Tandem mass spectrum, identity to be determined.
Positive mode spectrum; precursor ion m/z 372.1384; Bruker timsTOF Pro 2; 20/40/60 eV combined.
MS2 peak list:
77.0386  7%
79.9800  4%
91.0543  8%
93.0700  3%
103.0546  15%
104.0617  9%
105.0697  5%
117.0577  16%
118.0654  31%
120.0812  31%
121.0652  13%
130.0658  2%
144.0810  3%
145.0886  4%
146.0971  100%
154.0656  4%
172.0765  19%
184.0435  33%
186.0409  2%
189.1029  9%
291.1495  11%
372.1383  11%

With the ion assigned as [M+H]+, the free molecule has mass 372.1384 - 1.0073 = 371.1311.
Note: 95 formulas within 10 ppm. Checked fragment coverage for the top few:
C19H19ClFN5 -0.5 ppm, 98%
C16H22FN3O4S -1.0 ppm, 99%
C10H23FN7O3PS +1.8 ppm, 99%
C19H21N3O3S +2.1 ppm, 99%
C15H20F2N5O2P -3.1 ppm, 99%
Fragment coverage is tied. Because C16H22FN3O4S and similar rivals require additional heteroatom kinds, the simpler C19H21N3O3S is chosen (+2.1 ppm; RDBE 11).
Proposed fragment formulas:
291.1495 C19H19N2O+, loss of H3NO2S
189.1029 C11H13N2O+, loss of C8H9NO2S
184.0435 C8H10NO2S+, loss of C11H12N2O
172.0765 C11H10NO+, loss of C8H12N2O2S
146.0971 C10H12N+, loss of C9H10N2O3S
120.0812 C8H10N+, loss of C11H12N2O3S
118.0654 C8H8N+, loss of C11H14N2O3S
117.0577 C8H7N+, loss of C11H15N2O3S
103.0546 C8H7+, loss of C11H15N3O3S
Result: 1-ethyl-N-[1-(4-sulfamoylphenyl)ethyl]-1H-indole-2-carboxamide | C19H21N3O3S | CCn1c(C(=O)NC(C)c2ccc(S(N)(=O)=O)cc2)cc2ccccc21
